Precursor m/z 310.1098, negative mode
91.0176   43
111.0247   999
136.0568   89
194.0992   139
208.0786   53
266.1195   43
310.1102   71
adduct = [M-H]-
formula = C15H18FNO5
precursor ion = C15H17FNO5-
fragments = 266.1195 C14H17FNO3-; 208.0786 C11H11FNO2-; 194.0992 C11H13FNO-; 136.0568 C8H7FN-; 111.0247 C6H4FO-; 91.0176 C6H3O-
neutral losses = CO2 (carbon dioxide) to 266.1195
smiles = CC(Oc1cccc(F)c1)C(=O)N1CCOCC1CC(=O)O
instrument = Bruker timsTOF Pro 2
collision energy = 20/40/60 eV combined
ccs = 188.6
